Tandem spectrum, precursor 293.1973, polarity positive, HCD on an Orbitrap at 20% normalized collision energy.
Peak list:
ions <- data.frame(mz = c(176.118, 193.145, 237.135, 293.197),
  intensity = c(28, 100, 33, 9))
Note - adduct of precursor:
[M+H]+
Which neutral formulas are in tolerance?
C15H24N4O2 (+0.3 ppm), C8H24N10S (-2.0 ppm), C10H25ClN8 (+3.3 ppm); 6 CHNOPSFCl formulas within 5 ppm
What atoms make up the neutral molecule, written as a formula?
C15H24N4O2
Give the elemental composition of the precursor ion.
C15H25N4O2+
Loss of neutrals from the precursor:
C4H8 (butene) to 237.135; C5H8O2 (a Boc group, as isobutene + CO2) to 193.145
Proposed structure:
CC(C)(C)OC(=O)NC1CCCN(c2ncccc2N)C1
